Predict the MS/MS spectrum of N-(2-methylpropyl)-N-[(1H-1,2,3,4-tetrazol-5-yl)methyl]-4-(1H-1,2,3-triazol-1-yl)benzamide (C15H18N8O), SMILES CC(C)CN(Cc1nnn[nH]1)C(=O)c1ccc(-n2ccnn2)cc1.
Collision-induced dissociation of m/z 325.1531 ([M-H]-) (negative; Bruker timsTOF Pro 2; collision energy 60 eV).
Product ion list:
75.0236   2.1%
90.0336   3.1%
114.0342   3.2%
115.0421   27.5%
116.0498   100.0%
144.0564   27.9%
171.0567   15.6%
183.0574   3.1%
Collision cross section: 182.8
